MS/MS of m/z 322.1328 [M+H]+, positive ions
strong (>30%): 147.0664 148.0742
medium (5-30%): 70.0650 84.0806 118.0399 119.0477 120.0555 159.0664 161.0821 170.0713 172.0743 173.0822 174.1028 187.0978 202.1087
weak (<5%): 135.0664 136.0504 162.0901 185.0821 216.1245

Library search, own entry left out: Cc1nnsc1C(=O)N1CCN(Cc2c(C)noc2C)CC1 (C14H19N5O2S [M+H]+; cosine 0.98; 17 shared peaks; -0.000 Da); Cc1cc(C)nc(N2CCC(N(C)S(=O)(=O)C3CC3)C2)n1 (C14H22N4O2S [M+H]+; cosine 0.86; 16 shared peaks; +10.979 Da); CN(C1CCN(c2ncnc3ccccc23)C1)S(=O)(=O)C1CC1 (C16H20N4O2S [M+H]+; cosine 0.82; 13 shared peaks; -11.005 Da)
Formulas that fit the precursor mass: C11H23ClF3N3S (+0.6 ppm), C14H19N5O2S (-1.3 ppm), C12H13F2N9 (-2.1 ppm), C16H20ClN3O2 (+3.5 ppm), C11H20FN5O3S (-4.9 ppm); 22 CHNOPSFCl formulas within 5 ppm
Anyone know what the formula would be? C14H19N5O2S
Main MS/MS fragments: 187.0978 C10H11N4+, 159.0664 C8H7N4+, 148.0742 C7H8N4+, 147.0664 C7H7N4+, 70.0650 C4H8N+
What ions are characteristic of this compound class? 70.0650 = pyrrolinium (proline/pyrrolidine immonium)
What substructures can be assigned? sulfonamide, pyrrolidine, pyrimidine
What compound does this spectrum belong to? N-methyl-N-(1-{7H-pyrrolo[2,3-d]pyrimidin-4-yl}pyrrolidin-3-yl)cyclopropanesulfonamide
Please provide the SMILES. C1(S(=O)(=O)N(C)C2CCN(c3ncnc4[nH]ccc34)C2)CC1
Which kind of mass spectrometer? Orbitrap ID-X
CE: NCE 60%
